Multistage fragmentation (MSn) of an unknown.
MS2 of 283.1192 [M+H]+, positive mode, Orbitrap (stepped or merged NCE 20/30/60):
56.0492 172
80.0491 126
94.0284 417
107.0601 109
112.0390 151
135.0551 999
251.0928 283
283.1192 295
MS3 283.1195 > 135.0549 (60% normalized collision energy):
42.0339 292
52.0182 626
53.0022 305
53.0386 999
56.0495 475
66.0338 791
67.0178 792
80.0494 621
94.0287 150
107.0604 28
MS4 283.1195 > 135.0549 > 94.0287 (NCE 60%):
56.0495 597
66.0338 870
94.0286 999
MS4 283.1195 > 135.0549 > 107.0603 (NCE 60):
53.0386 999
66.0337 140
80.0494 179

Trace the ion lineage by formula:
C15H15N4O2+ -(C8H8N2O)-> C7H7N2O+ -(C2H3N)-> C5H4NO+
C15H15N4O2+ -(C8H8N2O)-> C7H7N2O+ -(CO)-> C6H7N2+
1. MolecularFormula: C15H14N4O2
2. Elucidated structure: COc1ccccc1-c1noc(-c2cnc(C)nc2C)n1
